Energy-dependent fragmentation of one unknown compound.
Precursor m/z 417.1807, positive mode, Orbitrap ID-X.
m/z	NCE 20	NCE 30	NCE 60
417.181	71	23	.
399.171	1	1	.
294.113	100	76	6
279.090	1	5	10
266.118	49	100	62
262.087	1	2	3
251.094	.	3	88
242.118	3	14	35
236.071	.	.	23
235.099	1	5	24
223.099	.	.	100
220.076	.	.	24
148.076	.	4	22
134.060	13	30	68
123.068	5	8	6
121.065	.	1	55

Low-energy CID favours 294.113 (C18H16NO3+), whereas high-energy CID favours 223.099 (C15H13NO+).
Q: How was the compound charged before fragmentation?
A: [M+H]+
Q: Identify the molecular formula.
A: C25H24N2O4
Q: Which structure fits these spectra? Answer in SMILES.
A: COc1ccc(NC2=CC(c3cccc(OC)c3)N(c3ccc(OC)cc3)C2=O)cc1
